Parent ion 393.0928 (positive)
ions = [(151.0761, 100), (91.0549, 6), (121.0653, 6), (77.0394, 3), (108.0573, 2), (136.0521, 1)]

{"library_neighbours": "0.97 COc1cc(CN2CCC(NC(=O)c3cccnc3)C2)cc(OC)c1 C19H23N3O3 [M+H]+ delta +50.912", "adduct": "[M+H]+", "formula": "C17H21BrN4O2", "fragments": "151.0761 C9H11O2+, 121.0653 C8H9O+, 91.0549 C7H7+, 77.0394 C6H5+", "smiles": "COc1cc(CN2CCC(Nc3ncncc3Br)C2)cc(OC)c1", "instrument": "Bruker timsTOF Pro 2", "collision_energy": "40 eV", "ccs": "186.0"}
